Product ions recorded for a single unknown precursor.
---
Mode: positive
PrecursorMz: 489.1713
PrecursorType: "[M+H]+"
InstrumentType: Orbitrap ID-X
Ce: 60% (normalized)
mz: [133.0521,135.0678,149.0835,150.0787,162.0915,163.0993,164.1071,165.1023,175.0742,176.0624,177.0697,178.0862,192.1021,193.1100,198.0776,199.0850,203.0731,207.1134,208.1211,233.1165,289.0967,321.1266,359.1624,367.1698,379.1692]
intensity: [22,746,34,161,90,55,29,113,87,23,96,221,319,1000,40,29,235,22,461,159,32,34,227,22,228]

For [M+H]+ the neutral molecule weighs 489.1713 - 1.0073 = 488.1640.
Accurate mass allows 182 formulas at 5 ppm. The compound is C22H25FN6O4S (-0.4 ppm, 13 rings plus double bonds).
Taking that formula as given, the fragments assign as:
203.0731 C10H8FN4+, loss of C12H18N2O4S
198.0776 C10H8N5+, loss of C12H18FNO4S
192.1021 C11H14NO2+, loss of C11H12FN5O2S
178.0862 C10H12NO2+, loss of C12H14FN5O2S
165.1023 C9H13N2O+, loss of C13H13FN4O3S
162.0915 C10H12NO+, loss of C12H14FN5O3S
Fragment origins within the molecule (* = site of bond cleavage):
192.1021 *c1ccc(N2CCOCC2)cc1OC
178.0862 *Oc1cc(N2CCOCC2)ccc1*
162.0915 *c1ccc(N2CCOCC2)cc1*
The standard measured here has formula C22H25FN6O4S and structure COc1cc(N2CCOCC2)ccc1Nc1ncc(F)c(Nc2ccccc2NS(C)(=O)=O)n1.
